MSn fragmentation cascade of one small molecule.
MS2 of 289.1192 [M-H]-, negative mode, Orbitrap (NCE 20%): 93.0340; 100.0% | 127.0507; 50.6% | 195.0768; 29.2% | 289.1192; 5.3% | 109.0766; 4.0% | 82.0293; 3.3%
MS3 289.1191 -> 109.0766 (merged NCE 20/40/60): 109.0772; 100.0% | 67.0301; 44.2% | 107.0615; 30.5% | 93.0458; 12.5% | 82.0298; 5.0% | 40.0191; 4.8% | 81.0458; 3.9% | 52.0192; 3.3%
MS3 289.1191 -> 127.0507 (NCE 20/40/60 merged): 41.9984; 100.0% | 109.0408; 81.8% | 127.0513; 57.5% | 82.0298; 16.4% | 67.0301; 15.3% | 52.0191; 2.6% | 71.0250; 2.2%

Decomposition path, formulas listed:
C15H17N2O4- -(C9H8O4)-> C6H9N2-
C15H17N2O4- -(C10H10O2)-> C5H7N2O2-
Formula: C15H18N2O4. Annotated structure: O=C1CCC(NC(=O)CCCOc2ccccc2)C(=O)N1.
